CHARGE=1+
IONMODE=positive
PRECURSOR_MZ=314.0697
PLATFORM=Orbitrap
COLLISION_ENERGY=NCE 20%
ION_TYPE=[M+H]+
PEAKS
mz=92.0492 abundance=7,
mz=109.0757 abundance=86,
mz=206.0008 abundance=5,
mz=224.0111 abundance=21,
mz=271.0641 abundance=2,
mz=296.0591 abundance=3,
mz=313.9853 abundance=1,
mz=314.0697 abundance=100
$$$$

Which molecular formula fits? C16H12ClN3O2
Write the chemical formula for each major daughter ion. 296.0591 C16H11ClN3O+; 206.0008 C10H5ClNO2+; 109.0757 C6H9N2+; 92.0492 C6H6N+
What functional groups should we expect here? amide, benzene ring, pyridine, aryl chloride
Structure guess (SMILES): O=C(NCc1cccnc1)c1c[nH]c2ccc(Cl)cc2c1=O
